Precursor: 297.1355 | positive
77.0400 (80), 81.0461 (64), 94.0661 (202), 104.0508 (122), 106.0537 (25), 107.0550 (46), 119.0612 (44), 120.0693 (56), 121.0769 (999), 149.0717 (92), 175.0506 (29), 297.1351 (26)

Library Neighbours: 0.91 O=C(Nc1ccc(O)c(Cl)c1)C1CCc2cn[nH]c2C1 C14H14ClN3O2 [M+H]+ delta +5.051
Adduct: [M+H]+
Neutral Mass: 296.1273
Candidate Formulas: C16H16N4O2 (+3.0 ppm), C8H20N6O4S (+5.2 ppm), C11H22FN2O4P (-6.4 ppm); 29 CHNOPSFCl formulas within 10 ppm
Formula: C16H16N4O2
Diagnostic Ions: 77.0400 = phenyl
Rdbe: 11
Smiles: COc1cccc(-c2noc(C3CCn4cncc4C3)n2)c1
Instrument: Bruker timsTOF Pro 2
Collision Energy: 40 eV
Ccs: 177.0
